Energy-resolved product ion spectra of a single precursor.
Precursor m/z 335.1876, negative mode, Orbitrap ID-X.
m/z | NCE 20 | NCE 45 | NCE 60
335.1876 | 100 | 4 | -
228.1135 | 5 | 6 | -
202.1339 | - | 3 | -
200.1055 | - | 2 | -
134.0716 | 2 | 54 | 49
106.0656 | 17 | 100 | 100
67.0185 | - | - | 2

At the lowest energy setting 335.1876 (C20H23N4O-) is the base peak; at the highest, 106.0656 (C7H8N-) is.
adduct: [M-H]-
formula: C20H24N4O
smiles: C(=O)(Nc1cccc(C)c1)C1CCN(c2ccc(C3CC3)nn2)CC1
